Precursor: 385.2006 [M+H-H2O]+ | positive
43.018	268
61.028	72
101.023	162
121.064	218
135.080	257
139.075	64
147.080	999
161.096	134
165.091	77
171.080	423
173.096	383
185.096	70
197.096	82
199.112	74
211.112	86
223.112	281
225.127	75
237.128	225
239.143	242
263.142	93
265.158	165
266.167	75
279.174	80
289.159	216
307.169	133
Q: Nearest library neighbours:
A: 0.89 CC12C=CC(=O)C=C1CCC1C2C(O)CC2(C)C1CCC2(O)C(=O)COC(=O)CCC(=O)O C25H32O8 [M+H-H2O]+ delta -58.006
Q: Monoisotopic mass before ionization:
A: 402.2042
Q: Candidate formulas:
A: C18H37Cl2FN2S (+0.1 ppm), C23H30O6 (-0.9 ppm), C15H32ClFN4O5 (-1.6 ppm), C24H31FO2S (+2.5 ppm), C18H33F3O4S (-3.2 ppm); 44 CHNOPSFCl formulas within 5 ppm
Q: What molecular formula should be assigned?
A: C23H30O6
Q: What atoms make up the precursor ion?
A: C23H29O5+
Q: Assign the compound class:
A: Pregnane steroids
Q: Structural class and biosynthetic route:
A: Terpenoids / Steroids / Pregnane steroids
Q: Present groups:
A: ester, ketone, alcohol, steroid-type tetracycle
Q: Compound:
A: prednisolone acetate
Q: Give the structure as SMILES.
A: CC(=O)OCC(=O)C1(O)CCC2C3CCC4=CC(=O)C=CC4(C)C3C(O)CC21C
Q: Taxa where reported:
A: Rehmannia glutinosa
Q: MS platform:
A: Orbitrap ID-X
Q: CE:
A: 30% (normalized)
